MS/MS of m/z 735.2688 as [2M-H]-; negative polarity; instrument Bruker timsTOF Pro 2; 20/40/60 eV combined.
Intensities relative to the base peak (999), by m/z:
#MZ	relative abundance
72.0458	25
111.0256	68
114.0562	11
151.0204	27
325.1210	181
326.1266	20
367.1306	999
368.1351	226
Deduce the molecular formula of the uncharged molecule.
C17H21FN2O6
SMILES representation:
CC(=O)N(CC(=O)O)CC1CN(C(=O)COc2ccccc2F)CCO1
